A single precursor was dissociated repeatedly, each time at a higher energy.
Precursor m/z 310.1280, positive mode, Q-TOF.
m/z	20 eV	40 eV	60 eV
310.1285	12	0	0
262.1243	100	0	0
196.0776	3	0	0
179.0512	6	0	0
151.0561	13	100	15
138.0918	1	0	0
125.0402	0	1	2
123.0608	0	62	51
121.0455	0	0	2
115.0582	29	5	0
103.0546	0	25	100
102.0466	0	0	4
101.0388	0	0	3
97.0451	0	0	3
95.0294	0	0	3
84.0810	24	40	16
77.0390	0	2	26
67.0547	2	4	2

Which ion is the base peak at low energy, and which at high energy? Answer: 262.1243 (C15H17FNO2+) and 103.0546 (C8H7+), respectively.
Adduct: [M+H]+
Formula: C16H20FNO2S
Smiles: CSC1(CNC(=O)C2COc3cc(F)ccc3C2)CCC1
